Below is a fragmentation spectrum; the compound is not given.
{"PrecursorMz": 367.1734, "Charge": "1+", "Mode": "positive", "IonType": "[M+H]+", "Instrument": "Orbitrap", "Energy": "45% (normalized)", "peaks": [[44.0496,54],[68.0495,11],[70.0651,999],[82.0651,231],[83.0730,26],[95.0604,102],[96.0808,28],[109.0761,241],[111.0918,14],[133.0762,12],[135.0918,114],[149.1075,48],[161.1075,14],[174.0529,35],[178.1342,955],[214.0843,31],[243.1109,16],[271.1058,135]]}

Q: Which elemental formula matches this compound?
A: C18H21F3N4O
Q: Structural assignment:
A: Cn1nccc1C1CCCN(CC(=O)Nc2cccc(C(F)(F)F)c2)C1
